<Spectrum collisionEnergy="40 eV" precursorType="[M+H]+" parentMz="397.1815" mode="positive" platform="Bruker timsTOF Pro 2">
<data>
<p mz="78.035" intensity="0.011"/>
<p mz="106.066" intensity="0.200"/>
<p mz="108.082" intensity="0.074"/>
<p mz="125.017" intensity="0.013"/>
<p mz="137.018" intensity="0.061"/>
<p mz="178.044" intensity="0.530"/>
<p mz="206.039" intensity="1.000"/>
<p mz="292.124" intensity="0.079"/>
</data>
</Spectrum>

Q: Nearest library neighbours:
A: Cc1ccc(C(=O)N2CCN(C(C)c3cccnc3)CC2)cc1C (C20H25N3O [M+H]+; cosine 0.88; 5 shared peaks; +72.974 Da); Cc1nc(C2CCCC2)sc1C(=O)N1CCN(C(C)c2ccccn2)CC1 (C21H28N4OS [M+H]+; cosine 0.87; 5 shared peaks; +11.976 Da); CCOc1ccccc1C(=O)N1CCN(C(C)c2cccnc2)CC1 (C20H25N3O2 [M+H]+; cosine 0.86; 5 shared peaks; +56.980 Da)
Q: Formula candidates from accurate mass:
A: C14H23F3N6O4 (+2.4 ppm), C20H24N6OS (+2.5 ppm), C16H27ClF6N2 (-6.2 ppm), C10H25F4N8O2P (-8.1 ppm), C12H22F6N6O2 (+8.5 ppm); 105 CHNOPSFCl formulas within 10 ppm
Q: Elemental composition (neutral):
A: C20H24N6OS
Q: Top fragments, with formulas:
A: 206.039 C9H8N3OS+, 178.044 C8H8N3S+, 106.066 C7H8N+
Q: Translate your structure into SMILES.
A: Cc1nc(-c2cnn(C)c2)sc1C(=O)N1CCN(C(C)c2cccnc2)CC1
